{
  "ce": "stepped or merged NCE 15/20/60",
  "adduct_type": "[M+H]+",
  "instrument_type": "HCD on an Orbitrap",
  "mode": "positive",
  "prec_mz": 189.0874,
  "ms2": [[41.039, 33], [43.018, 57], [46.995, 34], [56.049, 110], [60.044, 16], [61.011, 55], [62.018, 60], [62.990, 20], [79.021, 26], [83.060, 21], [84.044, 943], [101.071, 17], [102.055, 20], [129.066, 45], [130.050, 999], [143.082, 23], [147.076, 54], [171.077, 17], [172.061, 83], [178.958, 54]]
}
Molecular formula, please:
C7H12N2O4
Which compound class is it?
Amino acids, peptides, and analogues
Structure, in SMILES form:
CC(=O)NC(CCC(N)=O)C(=O)O
Molecule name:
N-Acetyl-L-glutamine
Where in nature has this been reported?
Caenorhabditis elegans
